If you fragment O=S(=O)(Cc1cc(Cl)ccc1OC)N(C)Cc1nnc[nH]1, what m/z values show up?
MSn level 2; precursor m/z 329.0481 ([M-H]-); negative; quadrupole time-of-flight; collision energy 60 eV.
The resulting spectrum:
peaks = [(63.9632,26,"O2S-"),(64.9710,4,"HO2S-"),(68.0246,11,"C2H2N3-"),(81.0332,100),(82.0411,9,"C3H4N3-"),(91.9792,2,"CH2NO2S-"),(92.9890,58,"CH3NO2S-"),(109.0522,11,"C4H5N4-"),(111.0004,5,"C6H4Cl-"),(111.0676,96,"C4H7N4-"),(126.9960,5,"C6H4ClO-"),(140.0030,14),(140.0267,22),(150.0102,4),(154.9892,5),(168.0202,4)]
